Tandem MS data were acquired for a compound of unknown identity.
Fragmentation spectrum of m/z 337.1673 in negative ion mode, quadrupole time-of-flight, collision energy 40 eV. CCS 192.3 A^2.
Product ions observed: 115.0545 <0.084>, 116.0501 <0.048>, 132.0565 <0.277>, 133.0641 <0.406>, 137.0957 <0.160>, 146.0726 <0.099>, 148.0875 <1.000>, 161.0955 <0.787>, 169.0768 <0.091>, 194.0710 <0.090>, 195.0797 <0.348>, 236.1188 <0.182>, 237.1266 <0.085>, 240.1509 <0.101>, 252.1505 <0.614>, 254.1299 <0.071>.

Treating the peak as [M-H]- leaves a neutral of 337.1673 + 1.0073 = 338.1746 Da.
Elemental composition C19H22N4O2 (+0.9 ppm, RDBE 11), picked from 39 formulas within 10 ppm.
Top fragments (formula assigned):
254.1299 C15H16N3O-, loss of C4H5NO
240.1509 C15H18N3-, loss of C4H3NO2
236.1188 C15H14N3-, loss of C4H7NO2
148.0875 C8H10N3-, loss of C11H11NO2
146.0726 C8H8N3-, loss of C11H13NO2
116.0501 C8H6N-, loss of C11H15N3O2
Fragments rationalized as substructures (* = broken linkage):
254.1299 *C(=O)Nc1cc(C(C)(C)C)nn1Cc1ccccc1
148.0875 *Cn1nc(C(C)(C)C)cc1N*
Final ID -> c1(Cn2nc(C(C)(C)C)cc2NC(=O)c2cc(C)no2)ccccc1 | C19H22N4O2
